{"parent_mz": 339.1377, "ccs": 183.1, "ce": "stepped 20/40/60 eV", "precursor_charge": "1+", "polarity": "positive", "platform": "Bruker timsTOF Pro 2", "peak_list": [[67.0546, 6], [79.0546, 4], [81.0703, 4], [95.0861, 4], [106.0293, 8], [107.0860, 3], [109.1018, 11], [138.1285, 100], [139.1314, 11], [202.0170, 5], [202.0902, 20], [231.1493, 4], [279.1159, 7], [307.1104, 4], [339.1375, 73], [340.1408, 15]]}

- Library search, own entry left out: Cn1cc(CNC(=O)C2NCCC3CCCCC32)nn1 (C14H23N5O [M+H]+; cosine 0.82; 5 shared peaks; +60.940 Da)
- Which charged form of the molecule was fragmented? [M+H]+
- Molecular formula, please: C16H22N2O4S
- Identify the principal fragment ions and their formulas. 202.0902 C9H16NO2S+, 138.1285 C9H16N+, 109.1018 C8H13+
- Candidate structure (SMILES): c1(C(=O)OC)ccc(S(=O)(=O)N2CCC3(CCCCC3)C2)cn1
- Exam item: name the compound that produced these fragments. methyl 5-{2-azaspiro[4.5]decane-2-sulfonyl}pyridine-2-carboxylate
